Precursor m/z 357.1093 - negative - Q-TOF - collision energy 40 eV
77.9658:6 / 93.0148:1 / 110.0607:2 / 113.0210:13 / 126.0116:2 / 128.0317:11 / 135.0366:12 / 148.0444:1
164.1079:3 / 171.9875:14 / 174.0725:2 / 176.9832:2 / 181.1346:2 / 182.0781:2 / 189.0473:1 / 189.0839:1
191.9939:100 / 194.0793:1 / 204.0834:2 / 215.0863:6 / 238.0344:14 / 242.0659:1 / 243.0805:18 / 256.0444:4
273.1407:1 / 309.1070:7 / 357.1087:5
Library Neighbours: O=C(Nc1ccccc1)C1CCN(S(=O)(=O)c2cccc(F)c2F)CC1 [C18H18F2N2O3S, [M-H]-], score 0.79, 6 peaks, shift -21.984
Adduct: [M-H]-
Candidate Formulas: C16H20F2N2O3S (+0.9 ppm), C12H19FN8S2 (+2.1 ppm), C11H21ClF2N6OS (+3.2 ppm), C17H19N4O3P (-8.1 ppm); 101 CHNOPSFCl formulas within 10 ppm
Formula: C16H20F2N2O3S
Smiles: O=C(NCC1CC1)C1(NS(=O)(=O)c2cccc(F)c2F)CCCC1
